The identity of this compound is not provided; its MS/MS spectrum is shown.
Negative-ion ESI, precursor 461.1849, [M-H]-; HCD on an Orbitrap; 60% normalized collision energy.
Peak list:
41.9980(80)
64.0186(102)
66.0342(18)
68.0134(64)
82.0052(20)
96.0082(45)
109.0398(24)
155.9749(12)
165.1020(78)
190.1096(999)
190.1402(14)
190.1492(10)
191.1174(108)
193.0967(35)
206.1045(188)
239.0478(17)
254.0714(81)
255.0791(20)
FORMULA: C22H30N4O5S
SMILES: O=C(NCc1ccco1)C1CCCN(S(=O)(=O)c2c[nH]c(C(=O)N3CCCCCC3)c2)C1
NAME: 1-{[5-(AZEPANE-1-CARBONYL)-1H-PYRROL-3-YL]SULFONYL}-N-[(FURAN-2-YL)METHYL]PIPERIDINE-3-CARBOXAMIDE
